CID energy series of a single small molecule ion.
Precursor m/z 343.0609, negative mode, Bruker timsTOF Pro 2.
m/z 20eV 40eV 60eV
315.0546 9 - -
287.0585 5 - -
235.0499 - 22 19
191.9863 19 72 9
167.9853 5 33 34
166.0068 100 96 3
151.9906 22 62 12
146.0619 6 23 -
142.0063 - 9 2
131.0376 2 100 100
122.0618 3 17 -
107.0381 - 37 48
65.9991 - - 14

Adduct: [M-H]-
Formula: C16H13ClN4O3
Smiles: COc1cccc(-n2cc(C(=O)Nc3cccc(Cl)c3O)nn2)c1
